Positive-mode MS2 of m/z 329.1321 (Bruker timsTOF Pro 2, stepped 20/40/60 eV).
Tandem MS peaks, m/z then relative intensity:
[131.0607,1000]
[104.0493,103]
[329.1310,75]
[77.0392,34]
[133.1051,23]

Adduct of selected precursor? [M+H]+. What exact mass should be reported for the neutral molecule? 328.1245. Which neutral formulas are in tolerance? C18H20N2O2S (+0.8 ppm), C9H21ClN6O5 (-4.2 ppm), C10H19ClF2N6O2 (+6.8 ppm), C10H21FN4O5S (+9.6 ppm); 58 CHNOPSFCl formulas within 10 ppm. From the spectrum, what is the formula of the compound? C18H20N2O2S. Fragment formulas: 131.0607 C8H7N2+, 104.0493 C7H6N+, 77.0392 C6H5+. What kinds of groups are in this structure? aniline nitrogen, nitrile, sulfonamide, benzene ring. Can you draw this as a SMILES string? c1cccc(N(CC#N)S(=O)(=O)c2ccc(C(C)(C)C)cc2)c1.
